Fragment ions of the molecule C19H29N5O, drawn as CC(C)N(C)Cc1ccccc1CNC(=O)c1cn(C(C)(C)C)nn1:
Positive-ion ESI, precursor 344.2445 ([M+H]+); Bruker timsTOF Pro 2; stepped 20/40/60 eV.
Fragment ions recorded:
DOMINANT [above 30% of base peak] | 344.246	118.066
INTERMEDIATE [5-30%] | 215.093	120.081	117.059	105.071	96.020
